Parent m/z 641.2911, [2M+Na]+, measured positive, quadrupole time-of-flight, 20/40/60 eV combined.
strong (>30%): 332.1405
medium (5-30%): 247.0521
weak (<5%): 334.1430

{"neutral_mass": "309.1511", "formula": "C15H23N3O2S", "fragments": "332.1405 C15H23N3NaO2S+"}
